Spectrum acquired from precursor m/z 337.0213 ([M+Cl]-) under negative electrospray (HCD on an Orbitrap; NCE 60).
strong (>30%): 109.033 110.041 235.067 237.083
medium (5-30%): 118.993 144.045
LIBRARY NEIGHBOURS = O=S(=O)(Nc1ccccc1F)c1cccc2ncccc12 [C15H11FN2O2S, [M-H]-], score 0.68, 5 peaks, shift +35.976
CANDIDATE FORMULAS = C15H11FN2O2S (-2.1 ppm), C9H10F4N2O5 (-2.3 ppm), C11H20Cl2O3S (+2.9 ppm), C9H11ClN6O4 (-3.7 ppm); 33 CHNOPSFCl formulas within 5 ppm
FORMULA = C15H11FN2O2S
SMILES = O=S(=O)(Nc1cccc(F)c1)c1ccc2ncccc2c1
